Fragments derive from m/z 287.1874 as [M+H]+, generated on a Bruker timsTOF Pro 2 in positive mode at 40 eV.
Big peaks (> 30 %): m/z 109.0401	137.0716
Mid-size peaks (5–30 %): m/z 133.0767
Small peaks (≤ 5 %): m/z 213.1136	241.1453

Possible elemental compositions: C8H24ClFN8 (+1.7 ppm), C16H22N4O (+2.7 ppm), C11H22F4N4 (+7.2 ppm), C15H26O5 (+7.3 ppm), C13H26N4OS (-9.1 ppm); 11 CHNOPSFCl formulas within 10 ppm. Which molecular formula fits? C16H22N4O. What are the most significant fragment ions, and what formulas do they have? 137.0716 C7H9N2O+, 133.0767 C8H9N2+, 109.0401 C5H5N2O+. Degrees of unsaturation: 8. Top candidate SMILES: CCN(C)c1ccccc1NC(=O)c1cc(C)nn1CC.
